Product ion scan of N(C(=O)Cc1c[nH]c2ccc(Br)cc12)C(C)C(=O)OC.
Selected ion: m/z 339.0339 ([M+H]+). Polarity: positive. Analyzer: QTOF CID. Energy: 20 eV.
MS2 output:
Small peaks (up to 5%)	307.009
Mid-size peaks (5 to 30%)	279.013 339.035
Big peaks (over 30%)	207.976 104.071
Collision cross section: 241.4
